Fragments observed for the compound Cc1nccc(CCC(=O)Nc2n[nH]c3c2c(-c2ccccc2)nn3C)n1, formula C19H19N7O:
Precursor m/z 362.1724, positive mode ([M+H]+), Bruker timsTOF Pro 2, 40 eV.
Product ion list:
strong (>30%): 149.0712 121.0764
medium (5-30%): 197.0825 170.0716
weak (<5%): 182.0589 168.0561 155.0606
Ion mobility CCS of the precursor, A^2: 175.0
